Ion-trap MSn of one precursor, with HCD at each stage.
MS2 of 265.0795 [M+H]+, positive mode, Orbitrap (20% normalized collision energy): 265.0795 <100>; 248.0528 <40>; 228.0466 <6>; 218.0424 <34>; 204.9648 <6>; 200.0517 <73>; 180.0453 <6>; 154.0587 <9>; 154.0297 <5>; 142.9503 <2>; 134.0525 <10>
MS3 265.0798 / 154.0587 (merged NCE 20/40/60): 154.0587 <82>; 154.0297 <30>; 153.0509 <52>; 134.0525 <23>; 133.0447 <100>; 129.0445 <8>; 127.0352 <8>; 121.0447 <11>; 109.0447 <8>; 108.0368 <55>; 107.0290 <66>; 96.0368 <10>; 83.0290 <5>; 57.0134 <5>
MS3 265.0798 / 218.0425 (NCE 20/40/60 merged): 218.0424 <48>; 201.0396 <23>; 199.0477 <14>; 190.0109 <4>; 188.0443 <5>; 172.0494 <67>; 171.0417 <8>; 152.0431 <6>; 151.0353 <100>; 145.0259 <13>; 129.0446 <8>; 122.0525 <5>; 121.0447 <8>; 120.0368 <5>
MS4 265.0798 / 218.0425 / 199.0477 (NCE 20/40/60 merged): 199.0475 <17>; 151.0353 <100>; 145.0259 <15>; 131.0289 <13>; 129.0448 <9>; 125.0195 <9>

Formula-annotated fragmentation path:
C10H12F3N2O3+, minus CH5NO gives C9H7F3NO2+
1. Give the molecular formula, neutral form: C10H11F3N2O3
2. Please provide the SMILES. CC(N)(c1cc([N+](=O)[O-])ccc1F)C(F)(F)CO
